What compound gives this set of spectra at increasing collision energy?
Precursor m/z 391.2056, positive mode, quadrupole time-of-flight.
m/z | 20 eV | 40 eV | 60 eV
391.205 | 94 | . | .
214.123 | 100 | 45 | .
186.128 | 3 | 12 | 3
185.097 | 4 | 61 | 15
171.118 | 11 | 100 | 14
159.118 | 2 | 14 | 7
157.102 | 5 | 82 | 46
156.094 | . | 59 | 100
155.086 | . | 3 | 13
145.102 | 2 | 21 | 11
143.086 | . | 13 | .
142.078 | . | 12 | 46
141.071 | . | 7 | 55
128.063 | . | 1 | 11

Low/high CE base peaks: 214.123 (C14H16NO+) / 156.094 (C12H12+).
adduct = [M+H]+
formula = C21H30N2O3S
name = 4-(3,5-dimethylphenyl)-N-(4-methanesulfonylcyclohexyl)-1,2,3,6-tetrahydropyridine-1-carboxamide
smiles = Cc1cc(C)cc(C2=CCN(C(=O)NC3CCC(S(C)(=O)=O)CC3)CC2)c1
